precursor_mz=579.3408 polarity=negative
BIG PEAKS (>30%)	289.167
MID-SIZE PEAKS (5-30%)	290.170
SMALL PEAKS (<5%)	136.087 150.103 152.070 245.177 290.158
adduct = [2M-H]-
formula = C15H22N4O2
groups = carboxylic acid, tertiary amine, piperidine
smiles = O=C(O)C12CC1CCCN2Cc1nnc2n1CCCCC2
instrument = Bruker timsTOF Pro 2
collision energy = 60 eV
ccs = 245.9
